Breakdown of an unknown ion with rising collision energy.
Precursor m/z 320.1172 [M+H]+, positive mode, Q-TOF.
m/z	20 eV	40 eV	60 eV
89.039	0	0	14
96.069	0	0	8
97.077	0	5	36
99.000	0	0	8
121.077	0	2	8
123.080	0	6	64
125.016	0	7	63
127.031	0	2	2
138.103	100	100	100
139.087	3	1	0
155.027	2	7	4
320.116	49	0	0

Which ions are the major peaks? 138.103 C7H12N3+, 125.016 C7H6Cl+, 123.080 C8H11O+, 89.039 C7H5+
Q: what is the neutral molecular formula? C16H18ClN3O2
Elucidated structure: CCc1cc(NC(=O)Cc2c(Cl)cccc2OC)nc(C)n1
